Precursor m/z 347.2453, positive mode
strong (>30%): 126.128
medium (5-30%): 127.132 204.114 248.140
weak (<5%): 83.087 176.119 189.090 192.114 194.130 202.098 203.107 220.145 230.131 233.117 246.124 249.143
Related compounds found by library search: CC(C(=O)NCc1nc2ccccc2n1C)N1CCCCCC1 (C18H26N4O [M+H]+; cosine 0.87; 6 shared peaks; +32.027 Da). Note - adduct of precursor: [M+H]+. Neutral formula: C19H30N4O2. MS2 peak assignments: 248.140 C13H18N3O2+; 204.114 C11H14N3O+; 126.128 C8H16N+. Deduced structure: C(C)(C(=O)Nc1ccc(N2CCOCC2)nc1C)N1C(C)CCC1C. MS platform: Bruker timsTOF Pro 2. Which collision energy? 40 eV. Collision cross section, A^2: 193.1.
